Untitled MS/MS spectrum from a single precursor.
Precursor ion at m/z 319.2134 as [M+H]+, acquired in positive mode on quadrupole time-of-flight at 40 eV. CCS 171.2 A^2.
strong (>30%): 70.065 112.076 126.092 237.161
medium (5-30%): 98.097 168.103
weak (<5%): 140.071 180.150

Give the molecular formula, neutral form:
C17H26N4O2
Detected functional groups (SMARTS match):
amide; piperidine; pyrrolidine; pyrazole
Annotation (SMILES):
CC(=O)N1CCCC1C(=O)N1CCCCC1Cn1cc(C)cn1
What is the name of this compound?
1-(2-{2-[(4-methyl-1H-pyrazol-1-yl)methyl]piperidine-1-carbonyl}pyrrolidin-1-yl)ethan-1-one
